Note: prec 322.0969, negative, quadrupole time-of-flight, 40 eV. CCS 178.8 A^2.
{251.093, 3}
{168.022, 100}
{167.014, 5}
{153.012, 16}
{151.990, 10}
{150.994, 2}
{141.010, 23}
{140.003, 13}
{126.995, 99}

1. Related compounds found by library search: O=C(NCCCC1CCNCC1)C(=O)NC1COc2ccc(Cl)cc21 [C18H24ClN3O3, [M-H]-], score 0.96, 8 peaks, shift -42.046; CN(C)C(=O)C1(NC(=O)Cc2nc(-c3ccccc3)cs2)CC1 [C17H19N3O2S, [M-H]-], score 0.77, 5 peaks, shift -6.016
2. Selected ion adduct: [M-H]-
3. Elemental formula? C15H18ClN3O3
4. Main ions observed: 168.022 C8H7ClNO-, 153.012 C8H6ClO-, 151.990 C7H3ClNO-, 126.995 C6H4ClO-
5. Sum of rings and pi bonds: 8
6. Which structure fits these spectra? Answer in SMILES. NC1CC(CNC(=O)C(=O)NC2COc3ccc(Cl)cc32)C1
7. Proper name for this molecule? N'-(5-chloro-2,3-dihydro-1-benzofuran-3-yl)-N-{[(1s,3s)-3-aminocyclobutyl]methyl}ethanediamide
